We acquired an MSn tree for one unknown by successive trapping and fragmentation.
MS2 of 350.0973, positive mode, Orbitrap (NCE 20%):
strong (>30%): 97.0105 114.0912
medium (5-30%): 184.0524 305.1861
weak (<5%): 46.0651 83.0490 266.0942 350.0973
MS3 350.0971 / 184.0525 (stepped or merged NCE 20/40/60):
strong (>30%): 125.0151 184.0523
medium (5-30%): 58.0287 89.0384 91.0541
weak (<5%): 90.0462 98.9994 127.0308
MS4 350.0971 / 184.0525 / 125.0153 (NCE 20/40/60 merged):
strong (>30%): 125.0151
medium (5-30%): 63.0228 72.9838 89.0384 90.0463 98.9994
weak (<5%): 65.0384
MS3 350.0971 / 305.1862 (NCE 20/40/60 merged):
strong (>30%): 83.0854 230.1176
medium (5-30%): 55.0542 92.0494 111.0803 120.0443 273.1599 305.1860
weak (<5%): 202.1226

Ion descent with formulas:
C18H21ClNO2S+, minus C9H10OS gives C9H11ClNO+, minus C2H5NO gives C7H6Cl+
Q: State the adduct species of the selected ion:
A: [M+H]+
Q: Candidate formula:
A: C18H20ClNO2S
Q: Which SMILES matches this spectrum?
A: O=C(Cc1ccccc1Cl)N(Cc1cccs1)C1CCOCC1
